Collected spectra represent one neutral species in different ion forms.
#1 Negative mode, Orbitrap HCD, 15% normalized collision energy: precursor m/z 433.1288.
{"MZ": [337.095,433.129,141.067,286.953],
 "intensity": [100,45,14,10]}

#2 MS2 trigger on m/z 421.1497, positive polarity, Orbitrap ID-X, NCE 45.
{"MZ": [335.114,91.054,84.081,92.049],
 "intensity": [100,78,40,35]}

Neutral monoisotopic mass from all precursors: 398.1594 from 433.1288 as [M+Cl]-; 398.1605 from 421.1497 as [M+Na]+.
1. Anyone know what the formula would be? C19H27ClN2O5
2. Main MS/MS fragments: from the [M+Cl]- precursor, 337.095 C16H18ClN2O4-; 141.067 C6H9N2O2-
3. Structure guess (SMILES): COC(=O)CC(NC(=O)C(NC(=O)OC(C)C)C(C)C)c1ccc(Cl)cc1
4. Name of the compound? (S,S)-Valifenalate
